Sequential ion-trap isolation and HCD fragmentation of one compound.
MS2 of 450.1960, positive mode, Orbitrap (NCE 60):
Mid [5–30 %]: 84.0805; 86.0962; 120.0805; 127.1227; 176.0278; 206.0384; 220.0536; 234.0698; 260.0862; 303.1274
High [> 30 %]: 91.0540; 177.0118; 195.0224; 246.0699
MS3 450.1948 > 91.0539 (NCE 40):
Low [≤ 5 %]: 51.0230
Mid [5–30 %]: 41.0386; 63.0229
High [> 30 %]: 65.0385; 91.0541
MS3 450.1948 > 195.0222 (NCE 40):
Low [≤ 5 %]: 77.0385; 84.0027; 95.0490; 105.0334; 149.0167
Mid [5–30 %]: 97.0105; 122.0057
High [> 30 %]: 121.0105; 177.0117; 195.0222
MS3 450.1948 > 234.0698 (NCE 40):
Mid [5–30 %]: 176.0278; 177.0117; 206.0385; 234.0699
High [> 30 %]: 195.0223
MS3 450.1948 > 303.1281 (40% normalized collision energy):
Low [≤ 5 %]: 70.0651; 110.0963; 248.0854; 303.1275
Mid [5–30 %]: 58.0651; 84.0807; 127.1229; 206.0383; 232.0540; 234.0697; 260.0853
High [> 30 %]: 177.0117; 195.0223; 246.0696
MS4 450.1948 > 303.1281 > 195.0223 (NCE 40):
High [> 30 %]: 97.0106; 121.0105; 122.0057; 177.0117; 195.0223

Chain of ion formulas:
C24H28N5O2S+ -(C17H21N5O2S)-> C7H7+
C24H28N5O2S+ -(C13H16N2O)-> C11H12N3OS+
C24H28N5O2S+ -(C9H9NO)-> C15H19N4OS+
adduct: [M+H]+
formula: C24H27N5O2S
smiles: O=C(c1cc(-c2cccs2)[nH]n1)N1CCCN(C2CCN(Cc3ccccc3)C2=O)CC1
name: 1-BENZYL-3-{4-[3-(THIOPHEN-2-YL)-1H-PYRAZOLE-5-CARBONYL]-1,4-DIAZEPAN-1-YL}PYRROLIDIN-2-ONE
